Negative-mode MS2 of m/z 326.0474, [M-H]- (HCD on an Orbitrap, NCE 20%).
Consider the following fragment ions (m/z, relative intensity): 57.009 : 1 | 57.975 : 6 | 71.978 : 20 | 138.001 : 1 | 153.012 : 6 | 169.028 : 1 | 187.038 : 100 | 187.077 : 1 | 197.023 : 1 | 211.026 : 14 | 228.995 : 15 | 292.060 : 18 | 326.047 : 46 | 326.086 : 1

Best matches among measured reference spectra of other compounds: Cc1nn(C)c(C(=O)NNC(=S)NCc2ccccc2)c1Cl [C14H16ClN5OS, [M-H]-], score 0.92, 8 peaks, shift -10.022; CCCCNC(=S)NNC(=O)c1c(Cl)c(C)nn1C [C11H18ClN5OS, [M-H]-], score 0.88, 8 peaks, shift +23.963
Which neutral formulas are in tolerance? C14H15Cl2N3O2 (+1.7 ppm), C12H13F4NO3S (-1.7 ppm), C12H14ClN5O2S (-3.0 ppm); 39 CHNOPSFCl formulas within 5 ppm
Formula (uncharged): C12H14ClN5O2S
Key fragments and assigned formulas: 228.995 C7H6ClN4OS-, 71.978 CN2S-, 57.975 CNS-
What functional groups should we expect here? amide, furan, pyrazole, aryl chloride
Structure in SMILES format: Cc1c(Cl)c(C(=O)NNC(=S)NCc2ccco2)nn1C
